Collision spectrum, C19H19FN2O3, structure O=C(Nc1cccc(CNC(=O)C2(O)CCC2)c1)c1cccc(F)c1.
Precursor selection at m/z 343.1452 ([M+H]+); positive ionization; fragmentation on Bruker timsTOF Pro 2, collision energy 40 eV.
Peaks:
123.0244 ... 0.28
132.0448 ... 1.00
165.0694 ... 0.04
180.0814 ... 0.04
183.0609 ... 0.04
185.0771 ... 0.05
200.0878 ... 0.03
208.0754 ... 0.03
210.0715 ... 0.20
213.0589 ... 0.03
227.0743 ... 0.08
228.0823 ... 0.62
CCS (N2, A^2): 189.4
